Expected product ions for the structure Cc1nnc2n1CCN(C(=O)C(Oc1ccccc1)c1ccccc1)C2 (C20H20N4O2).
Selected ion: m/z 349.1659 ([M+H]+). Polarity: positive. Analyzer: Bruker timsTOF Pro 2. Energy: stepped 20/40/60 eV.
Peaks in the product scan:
major [above 30% of base peak] | 137.083 [C6H9N4+], 256.132 [C16H18NO2+], 349.166 [C20H21N4O2+]
moderate [5-30%] | 110.072 [C5H8N3+], 213.114 [C12H13N4+]
minor [below 5%] | 97.064, 139.098 [C6H11N4+], 227.130 [C13H15N4+]
CCS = 178.0
